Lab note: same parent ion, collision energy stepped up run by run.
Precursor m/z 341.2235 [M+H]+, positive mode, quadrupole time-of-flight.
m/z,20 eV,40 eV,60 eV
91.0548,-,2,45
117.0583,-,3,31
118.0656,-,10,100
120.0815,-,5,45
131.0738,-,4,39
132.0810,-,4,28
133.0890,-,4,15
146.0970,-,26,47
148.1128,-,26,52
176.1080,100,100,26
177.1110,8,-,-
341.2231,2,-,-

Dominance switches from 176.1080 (C11H14NO+) to 118.0656 (C8H8N+) across the collision energy range.
Formula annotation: C21H28N2O2
Canonical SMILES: CCOC(CNCc1ccccc1N1CCOCC1)c1ccccc1
Compound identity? (2-ethoxy-2-phenylethyl)({[2-(morpholin-4-yl)phenyl]methyl})amine
